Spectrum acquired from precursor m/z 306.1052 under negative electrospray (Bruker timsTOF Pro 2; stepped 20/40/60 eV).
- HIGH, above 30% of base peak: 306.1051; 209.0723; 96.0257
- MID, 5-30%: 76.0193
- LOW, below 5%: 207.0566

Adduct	[M-H]-
Formula	C18H14FN3O
Precursor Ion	C18H13FN3O-
Fragments	209.0723 C13H9N2O-; 96.0257 C5H3FN-; 76.0193 C5H2N-
Smiles	O=C(Nc1ccc(Cc2ccncc2)cc1)c1ccncc1F
